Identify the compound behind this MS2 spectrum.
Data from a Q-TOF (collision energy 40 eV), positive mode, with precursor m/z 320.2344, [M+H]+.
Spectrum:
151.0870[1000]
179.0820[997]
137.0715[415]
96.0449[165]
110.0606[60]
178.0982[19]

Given [M+H]+, one obtains M = 320.2344 - 1.0073 = 319.2271 Da.
Candidates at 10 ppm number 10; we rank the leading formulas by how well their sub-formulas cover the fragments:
C18H29N3O2 +3.6 ppm, 100%
C16H34NO3P -1.6 ppm, 92%
C13H30ClN7 +6.3 ppm, 92%
Fragment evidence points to C18H29N3O2; deviation +3.6 ppm, 6 rings plus double bonds.
Fragment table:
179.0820 C9H11N2O2+, loss of C9H19N
151.0870 C8H11N2O+, loss of C10H19NO
137.0715 C7H9N2O+, loss of C11H21NO
110.0606 C6H8NO+, loss of C12H22N2O
96.0449 C5H6NO+, loss of C13H24N2O
The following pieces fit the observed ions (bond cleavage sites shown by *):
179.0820 *C(=O)CCc1c(C)nc(C)[nH]c1=O
151.0870 *CCc1c(C)nc(C)[nH]c1=O
137.0715 *Cc1c(C)nc(C)[nH]c1=O
Match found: C18H29N3O2 / Cc1nc(C)c(CCC(=O)NCC2CCCCCCC2)c(=O)[nH]1
